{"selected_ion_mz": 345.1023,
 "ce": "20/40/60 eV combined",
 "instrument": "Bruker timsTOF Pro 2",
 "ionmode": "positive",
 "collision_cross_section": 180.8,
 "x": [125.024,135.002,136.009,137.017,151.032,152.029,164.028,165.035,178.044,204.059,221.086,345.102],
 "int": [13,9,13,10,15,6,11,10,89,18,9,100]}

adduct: [M+H]+
formula: C16H16N4O3S
smiles: O=C(O)c1occc1CN1CCN(c2ncnc3ccsc23)CC1
name: 3-[(4-{thieno[3,2-d]pyrimidin-4-yl}piperazin-1-yl)methyl]furan-2-carboxylic acid
